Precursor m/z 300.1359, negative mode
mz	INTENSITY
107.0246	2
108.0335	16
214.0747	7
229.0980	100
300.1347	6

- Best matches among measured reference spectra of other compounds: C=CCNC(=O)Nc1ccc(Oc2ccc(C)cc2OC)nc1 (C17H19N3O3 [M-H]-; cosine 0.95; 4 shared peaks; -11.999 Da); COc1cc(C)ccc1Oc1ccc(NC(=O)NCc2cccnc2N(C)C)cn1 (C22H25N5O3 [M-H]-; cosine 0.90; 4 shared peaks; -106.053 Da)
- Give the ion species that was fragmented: [M-H]-
- Exact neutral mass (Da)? 301.1426
- State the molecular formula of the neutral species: C16H19N3O3
- SMILES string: c1cc(Oc2ccc(NC(=O)NCC)cn2)c(OC)cc1C
- Instrument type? Bruker timsTOF Pro 2
- Which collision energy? 20 eV
- Collision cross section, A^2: 181.6
